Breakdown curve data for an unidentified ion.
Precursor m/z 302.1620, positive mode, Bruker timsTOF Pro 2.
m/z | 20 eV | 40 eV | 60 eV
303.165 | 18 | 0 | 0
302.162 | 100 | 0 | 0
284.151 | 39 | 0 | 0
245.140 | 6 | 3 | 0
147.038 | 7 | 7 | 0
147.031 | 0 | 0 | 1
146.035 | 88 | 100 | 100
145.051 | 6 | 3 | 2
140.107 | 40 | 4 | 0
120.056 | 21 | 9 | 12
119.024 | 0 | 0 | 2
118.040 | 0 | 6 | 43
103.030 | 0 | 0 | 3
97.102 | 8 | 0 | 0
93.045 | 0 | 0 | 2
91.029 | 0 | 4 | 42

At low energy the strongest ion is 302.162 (C15H20N5O2+), but at high energy 146.035 (C7H4N3O+) outgrows it.
Question: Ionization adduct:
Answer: [M+H]+
Question: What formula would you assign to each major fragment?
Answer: 284.151 C15H18N5O+, 146.035 C7H4N3O+, 140.107 C8H14NO+, 120.056 C6H6N3+, 118.040 C6H4N3+
Question: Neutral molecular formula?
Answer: C15H19N5O2
Question: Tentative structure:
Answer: CCC1(CC)CNC(=O)C1NC(=O)c1cnc2cccnn12
